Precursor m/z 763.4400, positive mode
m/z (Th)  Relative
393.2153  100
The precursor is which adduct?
[2M+Na]+
Mass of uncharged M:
370.2256
Formula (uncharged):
C22H30N2O3
Formula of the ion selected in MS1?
C44H60N4NaO6+
Double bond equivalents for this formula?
9
Instrument:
Bruker timsTOF Pro 2
Which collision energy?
60 eV
Collision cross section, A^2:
269.4
